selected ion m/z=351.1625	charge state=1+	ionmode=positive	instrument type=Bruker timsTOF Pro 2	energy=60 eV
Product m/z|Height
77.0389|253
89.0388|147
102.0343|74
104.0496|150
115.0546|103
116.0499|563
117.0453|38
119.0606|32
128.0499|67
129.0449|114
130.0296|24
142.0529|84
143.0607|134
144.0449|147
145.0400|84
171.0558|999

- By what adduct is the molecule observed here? [M+H]+
- Assigned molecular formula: C20H19FN4O
- Exam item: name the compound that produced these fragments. 1-(2-fluorophenyl)-4-(1-phenyl-1H-pyrazole-4-carbonyl)piperazine
- Suggested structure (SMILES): O=C(c1cnn(-c2ccccc2)c1)N1CCN(c2ccccc2F)CC1
